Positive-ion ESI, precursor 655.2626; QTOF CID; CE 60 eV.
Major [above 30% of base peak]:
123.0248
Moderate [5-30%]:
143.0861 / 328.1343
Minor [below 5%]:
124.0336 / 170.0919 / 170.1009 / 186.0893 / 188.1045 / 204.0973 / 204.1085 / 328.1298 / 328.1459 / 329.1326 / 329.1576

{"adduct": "[2M+H]+", "formula": "C19H18FNO3", "fragments": "328.1343 C19H19FNO3+", "smiles": "O=C(O)c1ccccc1C1CCN(C(=O)c2ccc(F)cc2)CC1"}
